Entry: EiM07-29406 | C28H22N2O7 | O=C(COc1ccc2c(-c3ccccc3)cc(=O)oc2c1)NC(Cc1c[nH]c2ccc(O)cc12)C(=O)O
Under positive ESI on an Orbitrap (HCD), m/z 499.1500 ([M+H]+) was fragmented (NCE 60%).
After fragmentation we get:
146.0599 100 C9H8NO+
158.0599 21 C10H8NO+
160.0756 23 C10H10NO+
162.0549 19
174.0788 25 C10H10N2O+
186.0549 27 C11H8NO2+
187.0865 13 C11H11N2O+
239.0701 15 C15H11O3+
